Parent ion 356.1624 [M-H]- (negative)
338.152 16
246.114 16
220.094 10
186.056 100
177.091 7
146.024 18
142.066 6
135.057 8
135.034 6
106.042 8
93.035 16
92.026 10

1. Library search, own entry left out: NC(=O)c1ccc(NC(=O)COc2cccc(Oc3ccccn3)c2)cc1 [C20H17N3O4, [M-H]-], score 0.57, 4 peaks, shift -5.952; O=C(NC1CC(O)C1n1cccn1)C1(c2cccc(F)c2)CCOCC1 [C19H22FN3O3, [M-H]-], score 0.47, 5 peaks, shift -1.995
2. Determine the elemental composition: C19H23N3O4
3. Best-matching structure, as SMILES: O=C(NC1CC(O)C1n1cccn1)c1ccc(OC2CCOCC2)cc1
4. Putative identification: N-[(1S,2R,3R)-3-hydroxy-2-(1H-pyrazol-1-yl)cyclobutyl]-4-(oxan-4-yloxy)benzamide
5. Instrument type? Bruker timsTOF Pro 2
6. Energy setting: 40 eV
7. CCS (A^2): 195.2
